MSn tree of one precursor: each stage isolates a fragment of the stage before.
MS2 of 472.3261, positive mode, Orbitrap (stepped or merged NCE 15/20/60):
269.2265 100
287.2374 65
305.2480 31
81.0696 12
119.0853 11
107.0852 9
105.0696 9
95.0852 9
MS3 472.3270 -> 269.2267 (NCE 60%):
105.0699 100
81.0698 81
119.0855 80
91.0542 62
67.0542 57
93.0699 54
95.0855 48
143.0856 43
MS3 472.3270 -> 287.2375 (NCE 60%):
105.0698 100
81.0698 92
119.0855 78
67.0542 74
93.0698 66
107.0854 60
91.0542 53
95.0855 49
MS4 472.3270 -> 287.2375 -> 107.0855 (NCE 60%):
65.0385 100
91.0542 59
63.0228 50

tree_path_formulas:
C25H46NO7+ -(C5H17NO7)-> C20H29+
C25H46NO7+ -(C5H15NO6)-> C20H31O+ -(C12H20O)-> C8H11+
Ionized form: [M+NH4]+
Give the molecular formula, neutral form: C25H42O7
How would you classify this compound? Lipids and lipid-like molecules > Prenol lipids > Diterpenoids
Structure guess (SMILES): C=C1C(OC2OCC(O)C(O)C2O)CC2C(C)(C)C(O)CCC2(C)C1CCC(C)=CCO
